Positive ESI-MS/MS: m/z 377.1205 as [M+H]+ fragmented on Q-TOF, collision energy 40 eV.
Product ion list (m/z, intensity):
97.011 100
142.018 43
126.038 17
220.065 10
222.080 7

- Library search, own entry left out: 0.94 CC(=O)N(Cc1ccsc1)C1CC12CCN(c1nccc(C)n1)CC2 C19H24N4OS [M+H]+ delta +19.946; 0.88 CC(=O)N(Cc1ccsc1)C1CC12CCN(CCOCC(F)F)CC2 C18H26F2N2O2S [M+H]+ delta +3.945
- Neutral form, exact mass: 376.1125
- Possible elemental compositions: C18H21ClN4OS (+2.0 ppm), C20H18F2O5 (+2.6 ppm), C22H23Cl2F (-7.6 ppm); 135 CHNOPSFCl formulas within 10 ppm
- Empirical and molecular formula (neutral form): C18H21ClN4OS
- Give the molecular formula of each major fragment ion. 222.080 C11H13ClN3+; 220.065 C11H11ClN3+; 142.018 C5H5ClN3+; 126.038 C6H8NS+; 97.011 C5H5S+
- Give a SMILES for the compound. CC(=O)N(Cc1ccsc1)C1CC12CCN(c1ncc(Cl)cn1)CC2
